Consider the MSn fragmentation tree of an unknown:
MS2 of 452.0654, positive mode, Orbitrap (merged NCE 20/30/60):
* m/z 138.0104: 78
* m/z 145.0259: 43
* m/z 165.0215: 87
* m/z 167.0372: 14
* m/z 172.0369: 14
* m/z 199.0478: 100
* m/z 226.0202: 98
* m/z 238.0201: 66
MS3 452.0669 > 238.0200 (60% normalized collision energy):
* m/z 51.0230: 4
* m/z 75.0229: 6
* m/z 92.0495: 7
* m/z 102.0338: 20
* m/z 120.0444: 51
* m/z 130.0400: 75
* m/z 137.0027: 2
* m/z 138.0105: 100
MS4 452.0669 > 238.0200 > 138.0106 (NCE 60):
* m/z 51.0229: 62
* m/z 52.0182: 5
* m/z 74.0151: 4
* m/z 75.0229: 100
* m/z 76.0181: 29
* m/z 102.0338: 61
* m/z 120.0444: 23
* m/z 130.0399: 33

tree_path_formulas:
C18H14ClF3N7S+ -(C8H5F3N4)-> C10H9ClN3S+
ADDUCT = [M+H]+
FORMULA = C18H13ClF3N7S
SMILES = Cn1c(SCc2nnnn2-c2ccc(C(F)(F)F)cc2)nnc1-c1ccccc1Cl
